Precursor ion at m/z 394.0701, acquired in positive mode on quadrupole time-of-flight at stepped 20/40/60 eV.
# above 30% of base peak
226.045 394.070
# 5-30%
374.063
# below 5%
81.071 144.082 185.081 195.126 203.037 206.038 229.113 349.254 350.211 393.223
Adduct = [M+Na]+
Formula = C17H16F3NO3S
Smiles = O=S1(=O)C(c2ccccc2)CCN1Cc1cc(F)ccc1OC(F)F
